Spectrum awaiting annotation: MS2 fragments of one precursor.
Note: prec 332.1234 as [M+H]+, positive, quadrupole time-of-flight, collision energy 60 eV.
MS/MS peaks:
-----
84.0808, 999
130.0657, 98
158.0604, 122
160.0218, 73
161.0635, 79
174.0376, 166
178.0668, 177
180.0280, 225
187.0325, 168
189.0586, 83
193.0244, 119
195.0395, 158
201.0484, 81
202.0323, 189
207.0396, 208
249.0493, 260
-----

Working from [M+H]+: M = 332.1234 - 1.0073 = 331.1161 Da.
Of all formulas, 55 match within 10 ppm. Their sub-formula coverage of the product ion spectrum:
C10H18N7O4P +1.0 ppm, 98%
C17H18FN3OS +2.0 ppm, 100%
C15H23FNO2PS -3.0 ppm, 94%
C14H16F3N3O3 +5.3 ppm, 96%
C10H15F2N9S +6.7 ppm, 100%
No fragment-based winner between C17H18FN3OS and C10H15F2N9S; C17H18FN3OS is assigned (+2.0 ppm, RDBE 10).
Observed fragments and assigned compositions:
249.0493 C12H10FN2OS+, loss of C5H9N
207.0396 C10H8FN2S+, loss of C7H11NO
193.0244 C9H6FN2S+, loss of C8H13NO
187.0325 C10H7N2S+, loss of C7H12FNO
84.0808 C5H10N+, loss of C12H9FN2OS; tetrahydropyridinium (piperidine type)
Rough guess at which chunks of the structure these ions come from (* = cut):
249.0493 *c1nc(-c2cc3c(cc2F)NC(=O)CC3)cs1
84.0808 *C1CCCCN1
Record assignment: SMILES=O=C1CCc2cc(-c3csc(C4CCCCN4)n3)c(F)cc2N1; formula=C17H18FN3OS
